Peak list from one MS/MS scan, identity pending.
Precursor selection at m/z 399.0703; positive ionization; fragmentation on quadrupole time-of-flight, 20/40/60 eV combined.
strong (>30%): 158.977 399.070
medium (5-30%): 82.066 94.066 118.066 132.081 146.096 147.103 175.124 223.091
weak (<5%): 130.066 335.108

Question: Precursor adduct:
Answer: [M+H]+
Question: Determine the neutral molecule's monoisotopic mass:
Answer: 398.0623
Question: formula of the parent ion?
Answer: C18H21Cl2N2O2S+
Question: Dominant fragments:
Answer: 223.091 C11H15N2OS+; 158.977 C7H5Cl2+; 82.066 C5H8N+
Question: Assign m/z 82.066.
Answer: C5H8N+
Question: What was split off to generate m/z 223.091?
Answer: C7H6Cl2O
Question: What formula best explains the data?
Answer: C18H20Cl2N2O2S
Question: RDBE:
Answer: 9
Question: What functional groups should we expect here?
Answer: sulfonamide, benzene ring, pyridine, piperidine, aryl chloride
Question: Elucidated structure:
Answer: O=S(=O)(Cc1c(Cl)cccc1Cl)N1CCC(Cc2cccnc2)CC1
